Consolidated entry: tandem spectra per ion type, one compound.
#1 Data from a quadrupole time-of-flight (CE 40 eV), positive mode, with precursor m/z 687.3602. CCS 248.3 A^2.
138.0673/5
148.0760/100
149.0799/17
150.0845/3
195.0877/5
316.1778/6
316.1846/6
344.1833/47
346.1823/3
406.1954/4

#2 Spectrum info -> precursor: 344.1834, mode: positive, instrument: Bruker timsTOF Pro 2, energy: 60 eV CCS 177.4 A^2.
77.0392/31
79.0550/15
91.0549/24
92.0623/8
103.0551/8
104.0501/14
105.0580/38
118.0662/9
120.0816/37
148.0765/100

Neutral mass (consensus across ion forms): 343.1765 from 687.3602 as [2M+H]+, 343.1761 from 344.1834 as [M+H]+
formula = C16H21N7O2
fragments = from the [M+H]+ precursor, 148.0765 C9H10NO+; 120.0816 C8H10N+; 105.0580 C7H7N+; 91.0549 C7H7+; 77.0392 C6H5+
smiles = n1ncn(CC(=O)N2CCN(C(=O)c3ccc(N(C)C)cc3)CC2)n1
